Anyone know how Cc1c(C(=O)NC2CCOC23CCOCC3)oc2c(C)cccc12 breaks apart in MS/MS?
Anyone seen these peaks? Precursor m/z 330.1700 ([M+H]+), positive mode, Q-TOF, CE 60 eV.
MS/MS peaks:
67.0540; 0.060 [C5H7+] / 77.0381; 0.093 [C6H5+] / 79.0531; 0.076 [C6H7+] / 91.0545; 0.366 [C7H7+] / 93.0698; 0.124 [C7H9+] / 109.0395; 0.236 / 115.0543; 0.659 [C9H7+] / 117.0706; 0.614 [C9H9+] / 119.0833; 0.061 / 145.0652; 0.128 [C10H9O+] / 156.0262; 0.225 / 173.0602; 1.000 [C11H9O2+]
CCS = 180.0
